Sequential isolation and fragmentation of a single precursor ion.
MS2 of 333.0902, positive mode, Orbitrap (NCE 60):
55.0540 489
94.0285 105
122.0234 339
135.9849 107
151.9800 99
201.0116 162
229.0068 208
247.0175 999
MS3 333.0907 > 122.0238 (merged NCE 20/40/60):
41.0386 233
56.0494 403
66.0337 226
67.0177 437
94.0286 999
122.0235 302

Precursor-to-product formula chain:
C16H17N2O4S+ -(C10H13NO2S)-> C6H4NO2+
Adduct	[M+H]+
Formula	C16H16N2O4S
Smiles	COC(=O)c1ccsc1NC(=O)c1ccnc(OCC2CC2)c1
